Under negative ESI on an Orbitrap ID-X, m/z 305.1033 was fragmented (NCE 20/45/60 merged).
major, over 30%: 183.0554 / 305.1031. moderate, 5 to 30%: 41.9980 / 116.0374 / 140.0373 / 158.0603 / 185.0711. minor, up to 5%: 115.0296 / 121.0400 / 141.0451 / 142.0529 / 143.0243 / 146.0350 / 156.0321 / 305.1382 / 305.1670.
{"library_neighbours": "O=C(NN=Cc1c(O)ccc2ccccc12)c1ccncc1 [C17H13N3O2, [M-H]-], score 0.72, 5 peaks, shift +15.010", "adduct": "[M-H]-", "neutral_mass": "306.1117", "candidate_formulas": "C14H20F2O3S (+1.5 ppm), C9H15F5N4O2 (-3.1 ppm), C17H14N4O2 (-3.6 ppm), C10H19F4N2O2P (-4.7 ppm); 24 CHNOPSFCl formulas within 5 ppm", "formula": "C17H14N4O2", "groups": "amide, ketone, benzene ring, pyridine, indole", "smiles": "c1cc(C(=O)NN=Cc2c[nH]c3ccc(C(C)=O)cc23)ccn1"}
